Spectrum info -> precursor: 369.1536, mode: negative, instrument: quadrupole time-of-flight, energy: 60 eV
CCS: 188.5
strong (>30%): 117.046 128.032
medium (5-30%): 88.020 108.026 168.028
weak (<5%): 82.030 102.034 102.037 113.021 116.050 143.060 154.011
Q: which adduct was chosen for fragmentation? [M-H]-. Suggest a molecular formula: C20H20F2N4O. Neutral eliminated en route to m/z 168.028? C12H15N3. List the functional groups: amide; tertiary amine; aniline nitrogen; nitrile; benzene ring; aryl fluoride. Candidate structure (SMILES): N#Cc1ccccc1N1CCCN(CC(=O)Nc2ccc(F)c(F)c2)CC1.
